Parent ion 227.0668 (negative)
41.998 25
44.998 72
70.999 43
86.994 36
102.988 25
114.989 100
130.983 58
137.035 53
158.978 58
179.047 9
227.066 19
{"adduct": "[M-H]-", "candidate_formulas": "C7H14F2N2O2S (-1.4 ppm), C9H12N2O5 (-2.4 ppm), C15H10F2 (-4.3 ppm), C9H18ClFOS (-4.5 ppm); 8 CHNOPSFCl formulas within 5 ppm", "formula": "C9H12N2O5", "diagnostic_ions": "41.998 = cyanate", "groups": "alcohol; pyrimidine", "smiles": "O=c1[nH]cc(C2CC(O)C(CO)O2)c(=O)[nH]1", "name": "2'-Deoxypseudouridine", "instrument": "Orbitrap ID-X, MSn scans merged into one pseudo-MS2", "collision_energy": "merged NCE 15/20/40/60"}
